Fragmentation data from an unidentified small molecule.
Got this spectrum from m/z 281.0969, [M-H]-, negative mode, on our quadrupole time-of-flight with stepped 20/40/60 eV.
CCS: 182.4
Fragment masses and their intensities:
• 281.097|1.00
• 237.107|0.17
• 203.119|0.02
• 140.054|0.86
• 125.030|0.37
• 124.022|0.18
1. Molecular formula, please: C13H18N2O3S
2. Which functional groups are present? carboxylic acid; amide; thiazole
3. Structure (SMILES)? C(=O)(O)C1CC1C(=O)NCc1nc(C(C)(C)C)cs1
